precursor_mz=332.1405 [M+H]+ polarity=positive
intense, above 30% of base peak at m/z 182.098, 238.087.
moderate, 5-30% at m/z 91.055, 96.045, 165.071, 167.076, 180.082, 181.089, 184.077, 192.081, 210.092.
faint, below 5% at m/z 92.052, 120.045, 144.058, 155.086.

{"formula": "C20H17N3O2", "rdbe": "14", "smiles": "O=C(Cc1ccccc1)Nc1cccc(C(=O)Nc2ccccn2)c1", "instrument": "Bruker timsTOF Pro 2", "collision_energy": "40 eV", "ccs": "191.2"}
